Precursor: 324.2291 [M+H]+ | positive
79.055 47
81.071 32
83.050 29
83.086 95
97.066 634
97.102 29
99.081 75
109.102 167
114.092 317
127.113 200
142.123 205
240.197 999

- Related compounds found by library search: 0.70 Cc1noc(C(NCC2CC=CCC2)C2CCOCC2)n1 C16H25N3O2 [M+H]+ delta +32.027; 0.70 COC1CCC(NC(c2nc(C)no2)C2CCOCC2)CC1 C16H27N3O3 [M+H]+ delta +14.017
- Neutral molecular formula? C17H29N3O3
- SMILES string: Cc1noc(C(NC(C)CC2CCOCC2)C2CCOCC2)n1
- Which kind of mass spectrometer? Bruker timsTOF Pro 2
- Collision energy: 40 eV
- Collision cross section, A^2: 177.9
